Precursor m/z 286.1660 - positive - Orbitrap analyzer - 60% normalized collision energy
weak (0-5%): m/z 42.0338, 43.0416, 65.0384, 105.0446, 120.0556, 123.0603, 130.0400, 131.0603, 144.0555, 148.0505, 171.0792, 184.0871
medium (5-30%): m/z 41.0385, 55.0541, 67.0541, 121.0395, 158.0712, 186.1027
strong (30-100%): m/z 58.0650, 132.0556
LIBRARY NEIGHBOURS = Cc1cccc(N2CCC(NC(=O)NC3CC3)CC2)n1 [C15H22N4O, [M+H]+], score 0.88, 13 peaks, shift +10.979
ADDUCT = [M+H]+
NEUTRAL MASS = 285.1590
FORMULA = C15H19N5O
SMILES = N#Cc1ccc(N2CCC(NC(=O)NC3CC3)CC2)nc1
